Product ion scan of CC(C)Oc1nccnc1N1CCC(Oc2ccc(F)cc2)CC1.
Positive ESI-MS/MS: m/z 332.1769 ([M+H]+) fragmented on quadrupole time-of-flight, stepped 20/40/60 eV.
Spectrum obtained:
dominant (>30%): 124.052 150.067 178.098 290.131 [C15H17FN3O2+] 332.178 [C18H23FN3O2+]
intermediate (5-30%): 69.046 [C3H5N2+] 97.040 136.052 220.145
minor (<5%): 79.030 80.051 95.025 95.062 110.048 112.051 123.056 138.067 149.068 161.072 166.099
